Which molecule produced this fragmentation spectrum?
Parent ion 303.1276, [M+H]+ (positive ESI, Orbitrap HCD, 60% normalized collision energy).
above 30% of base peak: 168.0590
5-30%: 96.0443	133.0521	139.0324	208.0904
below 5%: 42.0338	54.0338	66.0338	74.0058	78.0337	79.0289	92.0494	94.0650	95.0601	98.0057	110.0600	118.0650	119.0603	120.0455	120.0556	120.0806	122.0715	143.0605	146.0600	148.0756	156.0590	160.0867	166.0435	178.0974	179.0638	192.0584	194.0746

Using [M+H]+, the arithmetic 303.1276 - 1.0073 gives 302.1203 Da for M.
Note: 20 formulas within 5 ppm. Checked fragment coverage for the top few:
C15H18N4OS +0.6 ppm, 100%
C13H20FN2O3P +2.5 ppm, 95%
C12H19FN4O2S -3.1 ppm, 99%
Tie-break: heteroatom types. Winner C15H18N4OS (+0.6 ppm, RDBE 9); runner-up C12H19FN4O2S needs more element kinds.
Diagnostic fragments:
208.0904 C10H14N3S+, loss of C5H5NO
194.0746 C9H12N3S+, loss of C6H7NO
168.0590 C7H10N3S+, loss of C8H9NO
166.0435 C7H8N3S+, loss of C8H11NO
139.0324 C6H7N2S+, loss of C9H12N2O
133.0521 C8H7NO+, loss of C7H12N3S
96.0443 C5H6NO+, loss of C10H13N3S
Note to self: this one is CSc1nc(C)cc(N2CC(COc3cccnc3)C2)n1, C15H18N4OS.
